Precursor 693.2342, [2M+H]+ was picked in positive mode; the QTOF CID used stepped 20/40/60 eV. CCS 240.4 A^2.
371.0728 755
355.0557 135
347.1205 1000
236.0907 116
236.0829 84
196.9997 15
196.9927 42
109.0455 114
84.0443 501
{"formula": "C18H16F2N2O3", "smiles": "O=C1CCC(C(=O)Nc2ccc(OCc3cccc(F)c3)c(F)c2)N1"}
